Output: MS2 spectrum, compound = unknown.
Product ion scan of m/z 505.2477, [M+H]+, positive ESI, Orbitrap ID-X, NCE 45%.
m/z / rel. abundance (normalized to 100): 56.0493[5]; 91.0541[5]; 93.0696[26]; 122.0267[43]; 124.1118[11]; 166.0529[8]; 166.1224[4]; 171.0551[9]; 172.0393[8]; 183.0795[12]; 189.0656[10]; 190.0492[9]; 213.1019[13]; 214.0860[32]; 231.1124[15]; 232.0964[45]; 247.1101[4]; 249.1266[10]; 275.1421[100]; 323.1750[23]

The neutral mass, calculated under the [M+H]+ assumption, is 505.2477 - 1.0073 = 504.2404 Da.
At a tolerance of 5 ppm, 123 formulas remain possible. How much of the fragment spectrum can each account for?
C15H34F2N10O5S +0.4 ppm, 95%
C25H36N4O5S -0.4 ppm, 100%
C21H32F4N8S -0.5 ppm, 97%
C23H30F2N8O3 -0.9 ppm, 100%
C19H37N8O4PS +1.6 ppm, 100%
Tie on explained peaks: C25H36N4O5S vs C23H30F2N8O3. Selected C25H36N4O5S at -0.4 ppm, RDBE 10.
Subformula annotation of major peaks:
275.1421 C12H23N2O3S+, loss of C13H14N2O2
249.1266 C10H21N2O3S+, loss of C15H16N2O2
214.0860 C13H12NO2+, loss of C12H25N3O3S
183.0795 C5H15N2O3S+, loss of C20H22N2O2
124.1118 C8H14N+, loss of C17H23N3O5S
122.0267 C3H8NO2S+, loss of C22H29N3O3
93.0696 C7H9+, loss of C18H28N4O5S
Spectrum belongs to Velusetrag (C25H36N4O5S); structure given as CC(C)n1c(=O)c(C(=O)NC2CC3CCC(C2)N3CC(O)CN(C)S(C)(=O)=O)cc2ccccc21.
Record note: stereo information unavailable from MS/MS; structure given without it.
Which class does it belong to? Organoheterocyclic compounds / Quinolines and derivatives
